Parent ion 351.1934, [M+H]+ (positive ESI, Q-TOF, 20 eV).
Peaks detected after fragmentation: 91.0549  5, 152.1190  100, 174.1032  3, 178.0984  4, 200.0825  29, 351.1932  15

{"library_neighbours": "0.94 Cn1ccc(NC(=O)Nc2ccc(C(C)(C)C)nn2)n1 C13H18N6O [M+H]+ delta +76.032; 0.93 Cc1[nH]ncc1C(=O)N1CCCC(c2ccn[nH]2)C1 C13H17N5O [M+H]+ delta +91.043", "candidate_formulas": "C19H22N6O (+1.8 ppm), C15H27FN2O6 (+2.3 ppm), C16H28F2N2O2S (+6.2 ppm); 43 CHNOPSFCl formulas within 10 ppm", "formula": "C19H22N6O", "name": "N-(1-benzyl-1H-pyrazol-3-yl)-3-(1H-imidazol-2-yl)piperidine-1-carboxamide", "smiles": "O=C(Nc1ccn(Cc2ccccc2)n1)N1CCCC(c2ncc[nH]2)C1"}
